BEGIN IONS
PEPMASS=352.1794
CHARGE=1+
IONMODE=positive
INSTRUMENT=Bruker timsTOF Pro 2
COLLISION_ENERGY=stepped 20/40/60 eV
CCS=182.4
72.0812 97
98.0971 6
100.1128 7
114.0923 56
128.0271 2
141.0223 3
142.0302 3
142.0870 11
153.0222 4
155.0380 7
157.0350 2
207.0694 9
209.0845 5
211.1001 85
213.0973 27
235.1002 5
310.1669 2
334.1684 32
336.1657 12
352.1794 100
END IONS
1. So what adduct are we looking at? [M+H]+
2. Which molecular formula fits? C18H26ClN3O2
3. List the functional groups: amide, aniline nitrogen, benzene ring, piperidine, aryl chloride
4. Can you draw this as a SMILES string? CC(=O)NC(C(=O)Nc1cc(Cl)ccc1N1CCCCC1)C(C)C
5. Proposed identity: N-[5-chloro-2-(piperidin-1-yl)phenyl]-2-acetamido-3-methylbutanamide
